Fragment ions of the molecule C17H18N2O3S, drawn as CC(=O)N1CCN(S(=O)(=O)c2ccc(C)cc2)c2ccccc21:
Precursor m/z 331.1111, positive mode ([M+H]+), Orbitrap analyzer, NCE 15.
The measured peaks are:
S, 30-100%: m/z 134.084
M, 5-30%: m/z 176.095; 289.101
W, 0-5%: m/z 331.111
